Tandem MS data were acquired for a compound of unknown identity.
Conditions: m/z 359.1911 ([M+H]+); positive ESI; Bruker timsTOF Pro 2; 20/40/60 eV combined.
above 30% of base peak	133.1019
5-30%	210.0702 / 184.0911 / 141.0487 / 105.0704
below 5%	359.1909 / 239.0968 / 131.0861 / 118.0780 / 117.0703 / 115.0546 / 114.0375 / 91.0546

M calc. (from [M+H]+): 359.1911 - 1.0073 = 358.1838 Da
Formula: C19H26N4OS, +3.0 ppm, RDBE 9 (one of 55 candidates at 10 ppm).
Breaking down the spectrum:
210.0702 C9H12N3OS+, loss of C10H15N
184.0911 C8H14N3S+, loss of C11H13NO
141.0487 C6H9N2S+, loss of C13H18N2O
133.1019 C10H13+, loss of C9H14N4OS
105.0704 C8H9+, loss of C11H18N4OS
91.0546 C7H7+, loss of C12H20N4OS; benzyl/tropylium
ID: Cc1cc(C)cc(C)c1CNC(=O)N1CCN(c2nc(C)cs2)CC1  FORMULA: C19H26N4OS
